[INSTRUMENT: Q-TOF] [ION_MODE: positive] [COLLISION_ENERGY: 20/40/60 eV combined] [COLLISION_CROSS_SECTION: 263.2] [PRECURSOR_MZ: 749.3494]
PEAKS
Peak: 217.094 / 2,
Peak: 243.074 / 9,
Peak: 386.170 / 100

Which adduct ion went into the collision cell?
[2M+Na]+
Molecular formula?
C18H25N3O5
Fragment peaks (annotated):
386.170 C18H25N3NaO5+; 243.074 C11H12N2NaO3+
What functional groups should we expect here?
carboxylic acid, amide, methoxy, urea, benzene ring, piperidine
Chemical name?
1-({[3-(2-methoxyacetamido)phenyl]methyl}carbamoyl)-3-methylpiperidine-4-carboxylic acid
Tentative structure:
COCC(=O)Nc1cccc(CNC(=O)N2CCC(C(=O)O)C(C)C2)c1
